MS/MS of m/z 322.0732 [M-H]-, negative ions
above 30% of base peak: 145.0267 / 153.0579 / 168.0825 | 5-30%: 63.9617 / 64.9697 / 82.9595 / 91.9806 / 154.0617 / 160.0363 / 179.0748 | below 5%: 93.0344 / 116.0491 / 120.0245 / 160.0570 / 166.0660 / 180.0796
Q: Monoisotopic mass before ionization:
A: 323.0803
Q: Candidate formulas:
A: C13H16F3NO3S (+0.5 ppm), C11H18F5NS2 (+1.2 ppm), C10H17F4NO4S (-3.0 ppm), C17H14N3O2P (-5.8 ppm), C10H18Cl2F3N3O (+8.0 ppm); 65 CHNOPSFCl formulas within 10 ppm
Q: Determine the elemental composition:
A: C13H16F3NO3S
Q: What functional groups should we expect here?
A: sulfonamide; benzene ring; trifluoromethyl
Q: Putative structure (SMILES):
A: O=S(=O)(NCC1CCOCC1)c1ccccc1C(F)(F)F
Q: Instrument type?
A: Bruker timsTOF Pro 2
Q: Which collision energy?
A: 60 eV
Q: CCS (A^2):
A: 166.7
